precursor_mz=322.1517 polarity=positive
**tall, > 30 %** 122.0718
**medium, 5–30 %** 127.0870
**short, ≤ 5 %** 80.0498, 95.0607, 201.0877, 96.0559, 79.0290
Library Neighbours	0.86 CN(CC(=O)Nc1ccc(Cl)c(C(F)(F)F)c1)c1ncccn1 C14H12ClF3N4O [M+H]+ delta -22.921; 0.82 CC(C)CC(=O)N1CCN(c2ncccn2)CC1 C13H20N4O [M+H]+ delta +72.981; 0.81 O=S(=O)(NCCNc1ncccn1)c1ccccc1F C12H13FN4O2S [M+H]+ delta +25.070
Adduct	[M+H]+
Neutral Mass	321.1437
Candidate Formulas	C9H22F3N5O2S (-0.6 ppm), C14H19N5O4 (+2.2 ppm), C17H18F3N3 (-2.7 ppm); 30 CHNOPSFCl formulas within 10 ppm
Formula	C14H19N5O4
Fragments	201.0877 C8H13N2O4+, 127.0870 C6H11N2O+, 122.0718 C6H8N3+, 95.0607 C5H7N2+, 80.0498 C5H6N+
Groups	ester, lactam, piperazine, pyrimidine
Smiles	CCN1CCN(CC(=O)OCCNc2ncccn2)C(=O)C1=O
Instrument	Bruker timsTOF Pro 2
Collision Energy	40 eV
Ccs	164.3
